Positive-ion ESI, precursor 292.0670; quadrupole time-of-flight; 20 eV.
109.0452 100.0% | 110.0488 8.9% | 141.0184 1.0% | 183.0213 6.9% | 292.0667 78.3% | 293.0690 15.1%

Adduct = [M+H]+
Formula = C12H10FN5OS
Smiles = Cc1nn2c(SCc3cccc(F)c3)nnc2nc1O
